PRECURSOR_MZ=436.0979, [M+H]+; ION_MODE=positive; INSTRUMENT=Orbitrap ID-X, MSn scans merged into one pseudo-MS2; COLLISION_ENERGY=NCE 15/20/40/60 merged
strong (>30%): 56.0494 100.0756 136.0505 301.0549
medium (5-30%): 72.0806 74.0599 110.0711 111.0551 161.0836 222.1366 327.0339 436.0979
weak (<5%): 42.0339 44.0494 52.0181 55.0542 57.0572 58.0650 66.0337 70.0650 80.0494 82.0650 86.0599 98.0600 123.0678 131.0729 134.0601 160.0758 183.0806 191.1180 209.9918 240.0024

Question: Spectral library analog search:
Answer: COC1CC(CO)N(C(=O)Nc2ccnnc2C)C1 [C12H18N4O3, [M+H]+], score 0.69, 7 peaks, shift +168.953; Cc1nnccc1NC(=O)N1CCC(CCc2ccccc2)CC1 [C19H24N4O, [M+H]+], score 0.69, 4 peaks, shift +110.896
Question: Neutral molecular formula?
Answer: C18H22BrN5O3
Question: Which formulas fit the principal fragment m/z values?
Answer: 301.0549 C12H18BrN2O2+, 100.0756 C5H10NO+, 56.0494 C3H6N+
Question: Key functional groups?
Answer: secondary amine; urea; benzene ring; morpholine; aryl bromide
Question: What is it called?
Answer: Rabusertib
Question: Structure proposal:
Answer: Cc1cnc(NC(=O)Nc2cc(Br)c(C)cc2OCC2CNCCO2)cn1
